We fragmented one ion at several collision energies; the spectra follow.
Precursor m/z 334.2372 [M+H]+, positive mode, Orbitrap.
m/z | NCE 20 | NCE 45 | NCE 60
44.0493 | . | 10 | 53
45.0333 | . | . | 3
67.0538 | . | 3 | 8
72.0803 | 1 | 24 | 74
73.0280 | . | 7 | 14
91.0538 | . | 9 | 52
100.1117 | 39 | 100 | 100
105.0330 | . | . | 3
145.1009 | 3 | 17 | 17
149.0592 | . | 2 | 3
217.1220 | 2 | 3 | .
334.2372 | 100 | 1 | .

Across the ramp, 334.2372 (C20H32NO3+) is the base peak at the low end and 100.1117 (C6H14N+) at the high end.
FRAGMENTS	145.1009 C11H13+; 100.1117 C6H14N+; 91.0538 C7H7+; 73.0280 C3H5O2+; 72.0803 C4H10N+; 44.0493 C2H6N+
FORMULA	C20H31NO3
CLASS	Benzenoids > Benzene and substituted derivatives
SMILES	c1ccccc1C1(C(=O)OCCOCCN(CC)CC)CCCC1
NAME	carbetapentane
